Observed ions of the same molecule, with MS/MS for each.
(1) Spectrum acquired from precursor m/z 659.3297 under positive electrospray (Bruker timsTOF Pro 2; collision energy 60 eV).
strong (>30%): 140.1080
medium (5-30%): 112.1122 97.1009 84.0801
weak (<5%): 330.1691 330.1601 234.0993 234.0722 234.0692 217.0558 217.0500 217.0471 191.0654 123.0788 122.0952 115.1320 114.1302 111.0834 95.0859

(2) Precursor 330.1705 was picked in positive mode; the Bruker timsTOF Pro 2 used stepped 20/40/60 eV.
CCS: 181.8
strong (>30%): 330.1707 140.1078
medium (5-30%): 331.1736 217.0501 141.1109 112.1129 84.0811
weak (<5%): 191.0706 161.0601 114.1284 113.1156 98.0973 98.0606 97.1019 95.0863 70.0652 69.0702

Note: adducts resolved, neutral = 329.1612 from 659.3297 as [2M+H]+; 329.1632 from 330.1705 as [M+H]+.
Question: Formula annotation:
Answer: C19H23NO4
Question: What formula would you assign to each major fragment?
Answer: from the [2M+H]+ precursor, 140.1080 C8H14NO+
Question: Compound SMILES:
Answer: CCC1CCCCN1C(=O)Cc1cc(=O)oc2cc(OC)ccc12
